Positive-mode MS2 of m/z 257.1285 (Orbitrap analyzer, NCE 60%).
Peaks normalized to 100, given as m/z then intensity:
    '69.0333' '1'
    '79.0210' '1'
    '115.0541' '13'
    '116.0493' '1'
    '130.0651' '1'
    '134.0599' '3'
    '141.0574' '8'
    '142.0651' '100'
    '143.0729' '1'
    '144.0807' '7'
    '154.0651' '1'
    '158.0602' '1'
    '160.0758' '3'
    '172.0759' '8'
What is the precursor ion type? [M+H]+. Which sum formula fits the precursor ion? C15H17N2O2+. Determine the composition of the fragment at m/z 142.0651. C10H8N+. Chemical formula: C15H16N2O2. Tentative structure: COc1ccc2cccnc2c1CNC(=O)C1CC1.
